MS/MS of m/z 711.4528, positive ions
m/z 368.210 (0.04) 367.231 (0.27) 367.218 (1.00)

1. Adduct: [2M+Na]+
2. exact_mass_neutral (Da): 344.2325
3. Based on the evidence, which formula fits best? C18H28N6O
4. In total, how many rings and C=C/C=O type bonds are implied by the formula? 8
5. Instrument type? Bruker timsTOF Pro 2
6. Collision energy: 20 eV
7. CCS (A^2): 267.5
